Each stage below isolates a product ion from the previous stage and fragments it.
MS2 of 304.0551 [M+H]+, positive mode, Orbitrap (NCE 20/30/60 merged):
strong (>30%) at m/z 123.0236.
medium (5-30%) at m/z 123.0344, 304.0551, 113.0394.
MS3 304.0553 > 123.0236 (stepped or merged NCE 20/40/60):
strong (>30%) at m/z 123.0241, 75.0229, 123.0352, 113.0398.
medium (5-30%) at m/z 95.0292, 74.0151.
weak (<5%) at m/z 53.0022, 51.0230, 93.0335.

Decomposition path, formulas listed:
C14H11FN3O2S+ -(C7H7N3OS)-> C7H4FO+
1. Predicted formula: C14H10FN3O2S
2. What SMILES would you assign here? O=C(Nc1nnc(Cc2cccs2)o1)c1ccc(F)cc1
